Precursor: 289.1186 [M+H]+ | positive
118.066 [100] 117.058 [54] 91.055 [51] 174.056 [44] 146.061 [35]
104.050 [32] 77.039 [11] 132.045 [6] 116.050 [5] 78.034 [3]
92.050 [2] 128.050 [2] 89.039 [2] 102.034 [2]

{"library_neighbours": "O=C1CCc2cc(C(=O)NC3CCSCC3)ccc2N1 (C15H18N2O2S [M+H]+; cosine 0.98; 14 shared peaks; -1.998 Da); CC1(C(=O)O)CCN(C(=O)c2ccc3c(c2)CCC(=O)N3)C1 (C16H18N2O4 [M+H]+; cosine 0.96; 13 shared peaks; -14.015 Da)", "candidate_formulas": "C15H16N2O4 (+1.1 ppm), C9H22Cl2N4O2 (-2.3 ppm), C18H15F3 (-4.4 ppm), C10H16F4N2O3 (+5.6 ppm), C15H17ClN4 (-9.9 ppm); 39 CHNOPSFCl formulas within 10 ppm", "formula": "C15H16N2O4", "diagnostic_ions": "91.055 = benzyl/tropylium; 77.039 = phenyl", "smiles": "O=C1CCc2cc(C(=O)N3CCC(C(=O)O)C3)ccc2N1", "instrument": "Bruker timsTOF Pro 2", "collision_energy": "60 eV", "ccs": "170.1"}
